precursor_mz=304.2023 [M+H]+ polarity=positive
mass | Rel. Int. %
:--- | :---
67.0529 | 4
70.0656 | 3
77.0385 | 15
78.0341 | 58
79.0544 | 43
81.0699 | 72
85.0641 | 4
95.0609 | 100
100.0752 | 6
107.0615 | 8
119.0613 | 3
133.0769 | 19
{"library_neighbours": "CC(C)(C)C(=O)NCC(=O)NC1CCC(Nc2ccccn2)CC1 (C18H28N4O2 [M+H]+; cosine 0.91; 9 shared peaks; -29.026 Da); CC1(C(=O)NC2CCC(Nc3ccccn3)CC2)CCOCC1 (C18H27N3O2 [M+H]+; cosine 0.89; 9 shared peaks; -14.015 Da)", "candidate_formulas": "C17H25N3O2 (+1.1 ppm), C12H26ClN7 (+4.0 ppm), C15H30NO3P (-4.3 ppm), C10H22FN9O (+6.2 ppm), C13H21N9 (+10.0 ppm); 11 CHNOPSFCl formulas within 10 ppm", "formula": "C17H25N3O2", "rdbe": "7", "smiles": "CCC1(C(=O)NC2CCC(Nc3ccccn3)CC2)COC1", "name": "3-ethyl-N-[(1r,4r)-4-[(pyridin-2-yl)amino]cyclohexyl]oxetane-3-carboxamide", "instrument": "Bruker timsTOF Pro 2", "collision_energy": "60 eV", "ccs": "172.6"}
